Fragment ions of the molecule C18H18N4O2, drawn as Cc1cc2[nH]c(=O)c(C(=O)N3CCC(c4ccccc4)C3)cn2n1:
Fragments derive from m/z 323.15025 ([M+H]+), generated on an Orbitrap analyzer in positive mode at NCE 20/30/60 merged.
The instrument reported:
strong (>30%): 148.11179
medium (5-30%): 53.00207 65.03839 91.05400 92.04927 108.05539 120.04416 131.08529 176.04530 178.06093 205.07196 323.15028
weak (<5%): 126.06600 146.09623 150.06596
